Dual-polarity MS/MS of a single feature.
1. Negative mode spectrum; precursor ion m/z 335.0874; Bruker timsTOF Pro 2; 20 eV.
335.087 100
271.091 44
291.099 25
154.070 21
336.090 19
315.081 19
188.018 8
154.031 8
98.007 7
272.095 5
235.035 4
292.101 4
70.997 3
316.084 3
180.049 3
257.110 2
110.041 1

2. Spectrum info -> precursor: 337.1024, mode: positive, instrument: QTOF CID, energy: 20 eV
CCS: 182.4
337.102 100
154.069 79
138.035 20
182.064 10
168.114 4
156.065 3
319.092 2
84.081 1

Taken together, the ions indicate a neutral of 336.0947 from 335.0874 as [M-H]-, 336.0951 from 337.1024 as [M+H]+.
Proposed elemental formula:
C16H17FN2O3S
Peak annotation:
from the [M+H]+ precursor, 182.064 C9H12NOS+, 138.035 C7H5FNO+
Deduced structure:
O=C(Cc1csc(C(C)(C)C)n1)Nc1cc(C(=O)O)ccc1F
